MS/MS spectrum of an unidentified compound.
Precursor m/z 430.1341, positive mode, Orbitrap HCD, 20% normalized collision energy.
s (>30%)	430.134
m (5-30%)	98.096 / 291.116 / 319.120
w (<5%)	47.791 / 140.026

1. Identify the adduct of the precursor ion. [M+H]+
2. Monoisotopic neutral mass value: 429.1278
3. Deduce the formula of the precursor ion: C22H25ClN3O2S+
4. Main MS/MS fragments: 319.120 C17H20ClN2O2+; 291.116 C15H19N2O2S+; 98.096 C6H12N+
5. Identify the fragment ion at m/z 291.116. C15H19N2O2S+
6. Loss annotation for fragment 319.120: C5H5NS
7. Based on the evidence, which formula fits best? C22H24ClN3O2S
8. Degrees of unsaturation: 12
9. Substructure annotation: amide; lactam; thioether; benzene ring; pyridine; piperidine; aryl chloride
10. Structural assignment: O=C(C1CC(=O)N(c2ccc(Cl)cc2)C1)N1CCC(CSc2ccccn2)CC1
